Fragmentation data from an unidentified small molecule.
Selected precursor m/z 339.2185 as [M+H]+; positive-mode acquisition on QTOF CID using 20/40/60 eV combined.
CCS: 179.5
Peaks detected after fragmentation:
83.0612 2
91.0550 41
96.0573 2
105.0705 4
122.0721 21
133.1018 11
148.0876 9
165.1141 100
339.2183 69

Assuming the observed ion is [M+H]+, M is 339.2185 - 1.0073 = 338.2112 Da.
Formula: C20H26N4O, +1.7 ppm, RDBE 10 (one of 25 candidates at 10 ppm).
Fragment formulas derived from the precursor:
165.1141 C8H13N4+, loss of C12H14O
148.0876 C8H10N3+, loss of C12H17NO
133.1018 C10H13+, loss of C10H14N4O
122.0721 C6H8N3+, loss of C14H19NO
105.0705 C8H9+, loss of C12H18N4O
91.0550 C7H7+, loss of C13H20N4O; benzyl/tropylium
Annotation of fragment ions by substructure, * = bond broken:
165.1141 *N1CCN(c2cccnn2)CC1
148.0876 *CCN(CC*)c1cccnn1
133.1018 *C(c1ccccc1)C(C)C
105.0705 *CC(*)c1ccccc1
Taken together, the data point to CC(C)C(CC(=O)N1CCN(c2cccnn2)CC1)c1ccccc1 (C20H26N4O).
